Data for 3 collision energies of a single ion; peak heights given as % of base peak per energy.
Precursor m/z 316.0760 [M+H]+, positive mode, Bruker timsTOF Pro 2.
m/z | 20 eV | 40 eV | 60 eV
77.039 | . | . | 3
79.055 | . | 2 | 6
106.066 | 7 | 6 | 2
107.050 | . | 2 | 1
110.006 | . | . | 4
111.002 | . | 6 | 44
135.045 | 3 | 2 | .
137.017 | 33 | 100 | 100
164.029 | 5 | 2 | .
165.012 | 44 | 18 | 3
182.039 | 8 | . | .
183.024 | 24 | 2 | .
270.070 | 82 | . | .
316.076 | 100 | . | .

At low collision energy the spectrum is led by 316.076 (C15H14N3O3S+); at high energy, 137.017 (C6H5N2S+) takes over.
1. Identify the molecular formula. C15H13N3O3S
2. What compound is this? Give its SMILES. O=C(Cc1cn2ccsc2n1)NC(C(=O)O)c1ccccc1
